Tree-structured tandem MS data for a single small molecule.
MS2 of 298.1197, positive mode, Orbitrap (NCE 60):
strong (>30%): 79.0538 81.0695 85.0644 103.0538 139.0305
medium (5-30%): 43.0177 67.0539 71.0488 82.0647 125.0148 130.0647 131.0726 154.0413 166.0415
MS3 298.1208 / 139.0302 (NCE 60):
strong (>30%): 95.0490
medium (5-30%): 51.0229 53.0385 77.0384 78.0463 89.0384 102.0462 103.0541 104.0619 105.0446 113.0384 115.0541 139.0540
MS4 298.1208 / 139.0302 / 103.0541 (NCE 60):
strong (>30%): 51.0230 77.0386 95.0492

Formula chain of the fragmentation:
C15H21ClNO3+, minus C7H13NO3 gives C8H8Cl+, minus ClH gives C8H7+
Adduct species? [M+H]+
What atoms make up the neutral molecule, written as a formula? C15H20ClNO3
Best-matching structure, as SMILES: O=C(O)CC1CCN(CC(O)c2cccc(Cl)c2)CC1
